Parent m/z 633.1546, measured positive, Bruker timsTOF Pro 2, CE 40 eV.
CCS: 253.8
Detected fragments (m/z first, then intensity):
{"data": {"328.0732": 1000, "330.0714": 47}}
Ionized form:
[2M+Na]+
Best-fit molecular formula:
C14H15N3O3S
